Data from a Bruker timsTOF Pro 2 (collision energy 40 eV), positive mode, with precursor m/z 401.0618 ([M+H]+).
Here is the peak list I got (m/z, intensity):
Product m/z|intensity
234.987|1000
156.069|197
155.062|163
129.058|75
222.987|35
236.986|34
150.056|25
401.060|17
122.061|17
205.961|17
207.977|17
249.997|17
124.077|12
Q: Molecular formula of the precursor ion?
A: C18H18BrN4O2+
Q: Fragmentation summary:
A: 234.987 C10H8BrN2+; 222.987 C9H8BrN2+; 156.069 C10H8N2+; 155.062 C10H7N2+
Q: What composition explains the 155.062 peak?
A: C10H7N2+
Q: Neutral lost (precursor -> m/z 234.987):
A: C8H10N2O2
Q: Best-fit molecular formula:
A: C18H17BrN4O2
Q: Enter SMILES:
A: O=C(NCc1cnn(-c2ccc(Br)cc2)c1)c1onc2c1CCCC2
